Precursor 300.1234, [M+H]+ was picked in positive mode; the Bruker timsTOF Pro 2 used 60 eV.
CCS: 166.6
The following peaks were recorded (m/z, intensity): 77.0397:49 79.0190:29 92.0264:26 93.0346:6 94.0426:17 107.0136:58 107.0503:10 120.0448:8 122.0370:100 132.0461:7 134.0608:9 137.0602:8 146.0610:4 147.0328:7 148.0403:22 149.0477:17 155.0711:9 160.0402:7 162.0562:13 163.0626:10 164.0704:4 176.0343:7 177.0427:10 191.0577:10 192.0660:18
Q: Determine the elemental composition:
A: C17H17NO4
Q: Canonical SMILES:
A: COc1cc(OC)cc(N2C(=O)C3C4C=CC(C4)C3C2=O)c1
